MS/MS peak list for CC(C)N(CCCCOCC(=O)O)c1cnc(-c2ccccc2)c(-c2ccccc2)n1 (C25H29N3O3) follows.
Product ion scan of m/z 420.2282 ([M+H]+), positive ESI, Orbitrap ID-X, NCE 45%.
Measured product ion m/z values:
mz,intensity,formula
55.0541,100,C4H7+
131.0703,21,C6H11O3+
221.1081,42,C15H13N2+
233.1082,91,C16H13N2+
248.1195,33,C16H14N3+
260.1194,63,C17H14N3+
273.1405,17,C19H17N2+
289.1583,19,
290.1657,15,C19H20N3+
302.1661,98,C20H20N3+
378.1828,31,C22H24N3O3+
420.2294,29,C25H30N3O3+
